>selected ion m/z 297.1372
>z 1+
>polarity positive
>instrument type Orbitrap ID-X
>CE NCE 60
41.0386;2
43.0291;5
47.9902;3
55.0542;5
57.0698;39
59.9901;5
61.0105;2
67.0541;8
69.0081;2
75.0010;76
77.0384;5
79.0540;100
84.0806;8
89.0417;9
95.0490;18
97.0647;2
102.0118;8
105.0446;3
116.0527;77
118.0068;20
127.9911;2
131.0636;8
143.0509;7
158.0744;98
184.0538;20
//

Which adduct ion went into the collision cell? [M+H]+. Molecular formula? C13H20N4O2S. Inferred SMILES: CC(C)(C)c1nsc(NC(=O)NC2C=CC(CO)C2)n1. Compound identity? 3-(3-tert-butyl-1,2,4-thiadiazol-5-yl)-1-[(1S,4R)-4-(hydroxymethyl)cyclopent-2-en-1-yl]urea.
